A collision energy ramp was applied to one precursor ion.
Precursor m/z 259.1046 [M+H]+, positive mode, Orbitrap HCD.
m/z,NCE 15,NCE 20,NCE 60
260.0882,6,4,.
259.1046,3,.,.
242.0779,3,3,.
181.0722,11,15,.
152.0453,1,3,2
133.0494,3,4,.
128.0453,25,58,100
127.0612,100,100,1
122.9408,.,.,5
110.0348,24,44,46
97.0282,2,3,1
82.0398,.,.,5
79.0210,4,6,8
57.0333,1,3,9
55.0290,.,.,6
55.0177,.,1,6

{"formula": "C9H14N4O5", "class": "Nucleosides, nucleotides, and analogues > Imidazole ribonucleosides and ribonucleotides", "smiles": "C(O)C1OC(n2cnc(C(N)=O)c2N)C(O)C1O", "name": "Acadesine", "reported_from": "Neurospora crassa"}
